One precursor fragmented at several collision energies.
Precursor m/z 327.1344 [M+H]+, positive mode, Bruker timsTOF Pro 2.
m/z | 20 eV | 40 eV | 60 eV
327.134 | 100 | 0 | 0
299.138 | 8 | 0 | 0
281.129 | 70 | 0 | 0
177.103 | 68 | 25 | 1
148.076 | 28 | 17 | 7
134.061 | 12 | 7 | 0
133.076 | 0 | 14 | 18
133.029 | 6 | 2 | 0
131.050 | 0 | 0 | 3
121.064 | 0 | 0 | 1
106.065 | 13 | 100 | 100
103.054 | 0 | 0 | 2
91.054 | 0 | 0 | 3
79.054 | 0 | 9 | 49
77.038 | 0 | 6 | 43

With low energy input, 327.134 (C18H19N2O4+) is the prominent product ion; with high energy input, 106.065 (C7H8N+) is.
Fragmentation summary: 281.129 C17H17N2O2+, 177.103 C10H13N2O+, 148.076 C9H10NO+, 134.061 C8H8NO+, 133.076 C8H9N2+, 106.065 C7H8N+, 79.054 C6H7+, 77.038 C6H5+. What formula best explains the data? C18H18N2O4. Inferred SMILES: Cc1cc(C)nc(C(=O)N2CCOc3ccccc3C2C(=O)O)c1.
